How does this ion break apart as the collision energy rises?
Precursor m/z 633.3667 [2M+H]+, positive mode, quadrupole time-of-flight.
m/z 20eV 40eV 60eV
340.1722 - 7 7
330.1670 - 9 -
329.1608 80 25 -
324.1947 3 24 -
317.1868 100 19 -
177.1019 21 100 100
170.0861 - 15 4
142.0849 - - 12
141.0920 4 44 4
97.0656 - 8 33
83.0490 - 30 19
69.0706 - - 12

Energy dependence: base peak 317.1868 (C18H25N2O3+) at low CE -> 177.1019 (C10H13N2O+) at high CE.
1. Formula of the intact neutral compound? C18H24N2O3
2. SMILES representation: CC(C(=O)Nc1cccc(NC(=O)C2CC2)c1)C1CCOCC1
